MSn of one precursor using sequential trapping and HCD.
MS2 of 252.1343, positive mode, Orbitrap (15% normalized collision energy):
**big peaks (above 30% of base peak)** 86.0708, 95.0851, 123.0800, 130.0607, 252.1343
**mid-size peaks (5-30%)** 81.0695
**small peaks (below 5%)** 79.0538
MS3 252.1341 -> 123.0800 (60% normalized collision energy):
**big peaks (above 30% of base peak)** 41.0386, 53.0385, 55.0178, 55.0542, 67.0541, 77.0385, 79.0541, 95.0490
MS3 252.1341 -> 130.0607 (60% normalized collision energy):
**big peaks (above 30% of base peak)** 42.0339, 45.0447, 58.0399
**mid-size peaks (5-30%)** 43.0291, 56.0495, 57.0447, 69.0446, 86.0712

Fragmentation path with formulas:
C12H18N3O3+ -(C4H7N3O2)-> C8H11O+
C12H18N3O3+ -(C8H10O)-> C4H8N3O2+
ADDUCT	[M+H-H2O]+
FORMULA	C12H19N3O4
NAME	2-(1-hydroxycyclohexyl)-N-[2-(5-oxo-2,5-dihydro-1,2,4-oxadiazol-3-yl)ethyl]acetamide
SMILES	O=C(CC1(O)CCCCC1)NCCc1nc(=O)o[nH]1
